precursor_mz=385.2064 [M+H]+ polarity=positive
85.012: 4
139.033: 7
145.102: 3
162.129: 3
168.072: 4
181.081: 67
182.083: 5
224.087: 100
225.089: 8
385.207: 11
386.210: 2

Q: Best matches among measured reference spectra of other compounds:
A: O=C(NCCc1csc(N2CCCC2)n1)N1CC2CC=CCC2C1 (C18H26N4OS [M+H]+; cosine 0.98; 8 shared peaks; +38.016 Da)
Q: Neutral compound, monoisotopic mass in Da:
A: 384.1984
Q: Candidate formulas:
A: C16H23F3N8 (-1.7 ppm), C21H28N4OS (+1.9 ppm), C12H29ClN8O4 (-2.4 ppm), C20H30ClFN2O2 (+3.0 ppm), C12H27F2N8O2P (+7.4 ppm); 65 CHNOPSFCl formulas within 10 ppm
Q: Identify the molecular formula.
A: C21H28N4OS
Q: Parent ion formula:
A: C21H29N4OS+
Q: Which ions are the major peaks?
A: 224.087 C10H14N3OS+; 181.081 C9H13N2S+; 168.072 C8H12N2S+; 162.129 C11H16N+; 139.033 C6H7N2S+
Q: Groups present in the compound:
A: urea, benzene ring, pyrrolidine, thiazole
Q: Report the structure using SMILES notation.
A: Cc1ccc(CC2CN(C(=O)NCCc3csc(N4CCCC4)n3)C2)cc1
Q: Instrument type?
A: Bruker timsTOF Pro 2
Q: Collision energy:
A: stepped 20/40/60 eV
Q: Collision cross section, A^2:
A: 197.9
